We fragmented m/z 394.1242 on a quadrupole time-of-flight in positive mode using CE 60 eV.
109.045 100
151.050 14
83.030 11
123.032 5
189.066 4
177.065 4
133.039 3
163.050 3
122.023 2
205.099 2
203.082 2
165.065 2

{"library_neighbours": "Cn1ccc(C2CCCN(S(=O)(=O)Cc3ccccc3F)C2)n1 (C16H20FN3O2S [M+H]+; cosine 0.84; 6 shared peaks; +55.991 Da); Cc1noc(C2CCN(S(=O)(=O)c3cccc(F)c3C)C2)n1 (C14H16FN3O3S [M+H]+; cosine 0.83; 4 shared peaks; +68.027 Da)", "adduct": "[M+H]+", "neutral_mass": "393.1159", "candidate_formulas": "C18H20FN3O4S (+2.7 ppm), C10H24FN5O6S2 (+4.4 ppm), C18H23ClF3NOS (+7.2 ppm); 143 CHNOPSFCl formulas within 10 ppm", "formula": "C18H20FN3O4S", "diagnostic_ions": "109.045 = fluorobenzyl", "rdbe": "10", "smiles": "O=C(O)c1ccc(N2CCC(NS(=O)(=O)Cc3ccc(F)cc3)CC2)nc1"}
